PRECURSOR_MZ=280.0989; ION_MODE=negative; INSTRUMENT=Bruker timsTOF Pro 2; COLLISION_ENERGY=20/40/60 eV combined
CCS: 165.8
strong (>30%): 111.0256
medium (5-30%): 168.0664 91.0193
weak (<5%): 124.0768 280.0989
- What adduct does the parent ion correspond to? [M-H]-
- Molecular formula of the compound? C14H16FNO4
- rdbe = 7
- Predicted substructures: carboxylic acid; amide; benzene ring; aryl fluoride
- What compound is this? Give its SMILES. CC(CNC(=O)C1CC1C(=O)O)Oc1ccccc1F
